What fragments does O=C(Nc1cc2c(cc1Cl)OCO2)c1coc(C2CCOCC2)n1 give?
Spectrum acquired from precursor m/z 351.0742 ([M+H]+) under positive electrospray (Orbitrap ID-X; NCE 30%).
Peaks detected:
≤ 5 %:
124.075 [C7H10NO+], 162.055 [C9H8NO2+], 333.065 [C16H14ClN2O4+]
5–30 %:
137.023 [C7H5O3+], 150.055 [C8H8NO2+], 152.070 [C8H10NO2+], 180.065 [C9H10NO3+]
> 30 %:
198.076
